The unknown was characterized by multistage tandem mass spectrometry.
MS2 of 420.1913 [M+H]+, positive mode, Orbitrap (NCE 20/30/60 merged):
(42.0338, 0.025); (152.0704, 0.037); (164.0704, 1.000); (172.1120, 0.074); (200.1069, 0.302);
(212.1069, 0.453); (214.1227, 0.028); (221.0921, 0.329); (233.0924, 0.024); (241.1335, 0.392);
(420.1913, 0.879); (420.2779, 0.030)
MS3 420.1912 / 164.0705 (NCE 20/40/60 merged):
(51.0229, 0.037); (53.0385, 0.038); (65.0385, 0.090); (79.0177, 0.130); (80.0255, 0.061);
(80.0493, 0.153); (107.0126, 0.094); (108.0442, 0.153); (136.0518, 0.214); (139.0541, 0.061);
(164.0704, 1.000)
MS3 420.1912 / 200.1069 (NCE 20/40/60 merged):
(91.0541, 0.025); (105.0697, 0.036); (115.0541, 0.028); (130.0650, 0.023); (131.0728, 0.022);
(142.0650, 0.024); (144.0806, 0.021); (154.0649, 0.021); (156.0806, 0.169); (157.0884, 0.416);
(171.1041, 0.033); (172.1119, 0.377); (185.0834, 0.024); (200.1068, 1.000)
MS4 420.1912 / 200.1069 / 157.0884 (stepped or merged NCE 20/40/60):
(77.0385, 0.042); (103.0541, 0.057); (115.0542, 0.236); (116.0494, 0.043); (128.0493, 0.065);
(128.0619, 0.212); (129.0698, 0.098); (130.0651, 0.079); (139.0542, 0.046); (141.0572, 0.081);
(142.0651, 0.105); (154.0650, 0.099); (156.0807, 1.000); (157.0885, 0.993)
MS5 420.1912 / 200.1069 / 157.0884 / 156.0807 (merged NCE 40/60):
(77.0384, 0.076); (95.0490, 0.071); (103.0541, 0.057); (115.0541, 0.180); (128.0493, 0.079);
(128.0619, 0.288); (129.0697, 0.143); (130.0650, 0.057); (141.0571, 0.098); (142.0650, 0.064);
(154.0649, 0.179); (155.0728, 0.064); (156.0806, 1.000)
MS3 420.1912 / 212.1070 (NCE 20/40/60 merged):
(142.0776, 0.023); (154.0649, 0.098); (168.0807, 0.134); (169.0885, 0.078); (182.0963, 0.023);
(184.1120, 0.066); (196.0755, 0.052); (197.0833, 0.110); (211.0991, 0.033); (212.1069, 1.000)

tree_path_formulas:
C24H26N3O4+, minus C15H16N2O2 gives C9H10NO2+
C24H26N3O4+, minus C11H12N2O3 gives C13H14NO+, minus C2H3O gives C11H11N+, minus H gives C11H10N+
C24H26N3O4+, minus C10H12N2O3 gives C14H14NO+
{"formula": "C24H25N3O4", "smiles": "Cc1cc(C)c2[nH]c3c(c(=O)c2c1)CN(CC(=O)Nc1ccc2c(c1)OCCO2)CC3"}
